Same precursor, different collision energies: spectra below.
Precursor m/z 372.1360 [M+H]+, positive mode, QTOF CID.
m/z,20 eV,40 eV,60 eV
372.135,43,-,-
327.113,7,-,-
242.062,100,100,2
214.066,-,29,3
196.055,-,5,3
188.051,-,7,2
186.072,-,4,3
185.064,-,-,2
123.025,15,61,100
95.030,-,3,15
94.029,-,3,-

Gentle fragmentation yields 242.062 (C14H9FNO2+) as the main ion, while stronger fragmentation makes 123.025 (C7H4FO+) the main ion.
Question: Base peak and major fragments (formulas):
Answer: 242.062 C14H9FNO2+, 214.066 C13H9FNO+, 123.025 C7H4FO+, 95.030 C6H4F+
Question: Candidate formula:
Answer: C19H18FN3O4
Question: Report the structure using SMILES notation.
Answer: NC(=O)C1CN(C(=O)c2cccc(NC(=O)c3ccc(F)cc3)c2)CCO1
